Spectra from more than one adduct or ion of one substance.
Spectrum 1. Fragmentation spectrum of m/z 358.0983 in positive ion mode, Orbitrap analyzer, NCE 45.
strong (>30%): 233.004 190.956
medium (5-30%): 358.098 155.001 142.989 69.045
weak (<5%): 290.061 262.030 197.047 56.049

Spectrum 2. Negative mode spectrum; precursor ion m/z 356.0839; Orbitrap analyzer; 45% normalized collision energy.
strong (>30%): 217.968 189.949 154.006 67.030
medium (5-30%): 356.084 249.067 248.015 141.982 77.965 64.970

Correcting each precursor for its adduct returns 357.0910 from 358.0983 as [M+H]+; 357.0912 from 356.0839 as [M-H]-.
What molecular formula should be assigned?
C15H20ClN3O3S
Annotated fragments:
from the [M+H]+ precursor, 290.061 C12H17ClNO3S+, 262.030 C10H13ClNO3S+, 233.004 C9H10ClO3S+, 190.956 C6H4ClO3S+, 69.045 C3H5N2+
Assigned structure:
CCCOc1cc(S(=O)(=O)NCCCn2ccnc2)ccc1Cl
